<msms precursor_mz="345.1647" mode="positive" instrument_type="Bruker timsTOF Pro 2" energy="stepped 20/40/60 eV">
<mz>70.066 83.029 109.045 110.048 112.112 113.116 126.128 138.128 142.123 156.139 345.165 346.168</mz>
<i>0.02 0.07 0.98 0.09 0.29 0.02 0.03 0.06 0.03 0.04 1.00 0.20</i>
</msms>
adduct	[M+H]+
neutral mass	344.1570
precursor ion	C16H26FN2O3S+
fragments	156.139 C9H18NO+; 142.123 C8H16NO+; 138.128 C9H16N+; 112.112 C7H14N+; 109.045 C7H6F+
diagnostic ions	109.045 = fluorobenzyl
formula	C16H25FN2O3S
rdbe	5
groups	alcohol; tertiary amine; sulfonamide; benzene ring; piperidine; aryl fluoride
smiles	CC1CCN(CC(O)CNS(=O)(=O)Cc2ccccc2F)CC1
